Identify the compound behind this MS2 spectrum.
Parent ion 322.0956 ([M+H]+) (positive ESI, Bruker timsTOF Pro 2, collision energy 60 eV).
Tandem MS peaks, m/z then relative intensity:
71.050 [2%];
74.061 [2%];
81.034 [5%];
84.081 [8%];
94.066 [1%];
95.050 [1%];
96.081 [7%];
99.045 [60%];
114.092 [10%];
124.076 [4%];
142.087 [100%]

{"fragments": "142.087 C7H12NO2+, 114.092 C6H12NO+, 99.045 C5H7O2+", "diagnostic_ions": "84.081 = tetrahydropyridinium (piperidine type)", "formula": "C15H16ClN3O3", "rdbe": "9", "smiles": "O=C(O)C1CCCN(Cc2nc(-c3ccc(Cl)cc3)no2)C1"}
